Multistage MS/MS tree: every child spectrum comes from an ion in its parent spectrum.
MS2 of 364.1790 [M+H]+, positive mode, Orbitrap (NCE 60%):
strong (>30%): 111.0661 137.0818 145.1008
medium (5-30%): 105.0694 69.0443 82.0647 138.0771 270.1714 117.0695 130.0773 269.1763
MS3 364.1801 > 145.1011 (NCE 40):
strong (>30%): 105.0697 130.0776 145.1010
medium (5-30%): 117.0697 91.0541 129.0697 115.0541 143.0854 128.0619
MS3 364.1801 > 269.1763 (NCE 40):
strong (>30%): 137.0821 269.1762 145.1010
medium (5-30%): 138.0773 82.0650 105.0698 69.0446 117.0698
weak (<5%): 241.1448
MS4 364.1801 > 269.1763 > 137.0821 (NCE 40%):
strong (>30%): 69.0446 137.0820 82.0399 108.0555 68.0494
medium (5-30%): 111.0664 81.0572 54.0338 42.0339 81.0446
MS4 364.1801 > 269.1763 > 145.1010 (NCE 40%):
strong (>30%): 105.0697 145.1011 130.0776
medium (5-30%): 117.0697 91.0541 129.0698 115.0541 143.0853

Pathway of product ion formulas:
C17H26N5O2S+ -(C6H13N5O2S)-> C11H13+
C17H26N5O2S+ -(CH5NO2S)-> C16H21N4+ -(C10H12)-> C6H9N4+
C17H26N5O2S+ -(CH5NO2S)-> C16H21N4+ -(C5H8N4)-> C11H13+
formula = C17H25N5O2S
smiles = Cc1ccc(C2CCN(c3nnc(C(C)NS(C)(=O)=O)n3C)C2)cc1
